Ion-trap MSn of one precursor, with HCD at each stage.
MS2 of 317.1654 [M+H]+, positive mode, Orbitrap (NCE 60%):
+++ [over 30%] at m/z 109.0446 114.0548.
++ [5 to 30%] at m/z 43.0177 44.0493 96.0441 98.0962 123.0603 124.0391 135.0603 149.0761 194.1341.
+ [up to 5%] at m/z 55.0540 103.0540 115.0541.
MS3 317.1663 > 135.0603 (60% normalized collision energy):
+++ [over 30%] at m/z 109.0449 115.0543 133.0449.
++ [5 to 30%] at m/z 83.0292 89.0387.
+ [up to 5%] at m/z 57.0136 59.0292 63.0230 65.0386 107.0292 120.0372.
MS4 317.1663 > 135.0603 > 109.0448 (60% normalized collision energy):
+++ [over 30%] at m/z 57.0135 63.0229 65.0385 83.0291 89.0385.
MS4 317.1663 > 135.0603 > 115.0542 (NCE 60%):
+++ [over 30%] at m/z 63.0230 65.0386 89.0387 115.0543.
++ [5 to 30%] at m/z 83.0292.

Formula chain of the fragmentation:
C18H22FN2O2+ -(C9H14N2O2)-> C9H8F+ -(C2H2)-> C7H6F+
C18H22FN2O2+ -(C9H14N2O2)-> C9H8F+ -(FH)-> C9H7+
Q: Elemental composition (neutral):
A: C18H21FN2O2
Q: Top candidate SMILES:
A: Cc1cc(CC(=O)N2CCCC(c3ccc(F)cc3)CC2)no1
